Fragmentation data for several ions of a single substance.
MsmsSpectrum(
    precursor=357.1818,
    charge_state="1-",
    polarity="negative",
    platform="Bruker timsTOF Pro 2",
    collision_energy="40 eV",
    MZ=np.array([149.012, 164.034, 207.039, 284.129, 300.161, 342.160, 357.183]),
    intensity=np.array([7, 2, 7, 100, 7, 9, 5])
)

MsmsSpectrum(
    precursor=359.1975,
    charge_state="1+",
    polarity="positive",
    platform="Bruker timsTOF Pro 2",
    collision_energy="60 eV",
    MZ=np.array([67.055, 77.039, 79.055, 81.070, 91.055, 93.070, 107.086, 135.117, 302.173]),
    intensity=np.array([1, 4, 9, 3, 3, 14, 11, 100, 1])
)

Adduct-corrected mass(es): 358.1891 from 357.1818 as [M-H]-, 358.1902 from 359.1975 as [M+H]+.
FORMULA	C20H26N2O4
FRAGMENTS	from the [M+H]+ precursor, 135.117 C10H15+; 107.086 C8H11+; 93.070 C7H9+; 79.055 C6H7+; 77.039 C6H5+
SMILES	COc1ccc(NC(=O)C23CC4CC(CC(C4)C2)C3)cc1OCC(N)=O
